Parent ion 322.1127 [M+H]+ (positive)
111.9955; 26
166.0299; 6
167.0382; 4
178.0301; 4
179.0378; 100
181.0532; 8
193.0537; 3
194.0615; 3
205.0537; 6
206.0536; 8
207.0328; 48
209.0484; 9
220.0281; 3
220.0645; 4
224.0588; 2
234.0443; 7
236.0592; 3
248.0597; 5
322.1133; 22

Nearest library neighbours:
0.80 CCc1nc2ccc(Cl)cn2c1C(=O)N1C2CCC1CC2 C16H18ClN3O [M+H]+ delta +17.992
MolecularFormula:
C16H17ClFN3O
PRECURSOR_FORMULA:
C16H18ClFN3O+
Deduced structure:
CCc1nc2ccc(Cl)cn2c1C(=O)N1CC2C(CF)C2C1
MS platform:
Bruker timsTOF Pro 2
Which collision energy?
40 eV
CCS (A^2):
174.5
